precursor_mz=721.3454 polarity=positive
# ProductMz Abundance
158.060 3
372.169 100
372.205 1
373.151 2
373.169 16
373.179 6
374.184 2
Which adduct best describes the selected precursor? [2M+Na]+
Anyone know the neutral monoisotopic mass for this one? 349.1790
Identify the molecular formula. C21H23N3O2
Label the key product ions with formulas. 372.169 C21H23N3NaO2+
Candidate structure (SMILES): Cc1cc(C)c(CNC(=O)c2cc(C(C)C)nc3ccccc23)c(=O)[nH]1
Proposed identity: N-[(4,6-dimethyl-2-oxo-1,2-dihydropyridin-3-yl)methyl]-2-(propan-2-yl)quinoline-4-carboxamide
Instrument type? Bruker timsTOF Pro 2
CE: 20/40/60 eV combined
CCS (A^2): 267.2
